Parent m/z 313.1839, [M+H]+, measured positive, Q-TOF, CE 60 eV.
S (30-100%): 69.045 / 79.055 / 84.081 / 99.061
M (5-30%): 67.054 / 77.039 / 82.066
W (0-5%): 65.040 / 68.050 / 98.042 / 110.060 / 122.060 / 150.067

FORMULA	C15H22F2N4O
GROUPS	urea; piperidine; imidazole
SMILES	O=C(NC1CCC(F)(F)CC1)N1CCC(n2ccnc2)CC1
NAME	N-(4,4-difluorocyclohexyl)-4-(1H-imidazol-1-yl)piperidine-1-carboxamide
